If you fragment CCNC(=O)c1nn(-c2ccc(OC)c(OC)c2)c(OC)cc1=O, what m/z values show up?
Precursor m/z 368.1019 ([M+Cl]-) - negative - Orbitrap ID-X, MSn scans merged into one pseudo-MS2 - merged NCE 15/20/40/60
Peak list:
{318.1089, 100} "C15H16N3O5-"; {146.0247, 31}; {288.0624, 27} "C13H10N3O5-"; {161.0481, 24}; {217.0253, 22}; {232.0486, 13}; {303.0853, 13} "C14H13N3O5-"; {147.0089, 9}
